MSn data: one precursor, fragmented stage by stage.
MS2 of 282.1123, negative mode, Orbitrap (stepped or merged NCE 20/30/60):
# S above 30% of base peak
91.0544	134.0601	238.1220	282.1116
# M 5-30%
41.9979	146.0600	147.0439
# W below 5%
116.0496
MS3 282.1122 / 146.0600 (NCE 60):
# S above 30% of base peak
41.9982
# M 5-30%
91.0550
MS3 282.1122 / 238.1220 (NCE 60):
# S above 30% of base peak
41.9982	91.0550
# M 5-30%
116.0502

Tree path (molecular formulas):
C17H16NO3-, minus C8H8O2 gives C9H8NO-
C17H16NO3-, minus CO2 gives C16H16NO-
Question: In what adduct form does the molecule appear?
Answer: [M-H]-
Question: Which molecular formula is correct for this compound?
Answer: C17H17NO3
Question: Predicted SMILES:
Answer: Cc1ccc(C(=O)NC(Cc2ccccc2)C(=O)O)cc1
Question: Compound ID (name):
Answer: p-toluic-acid L-phenylalanine
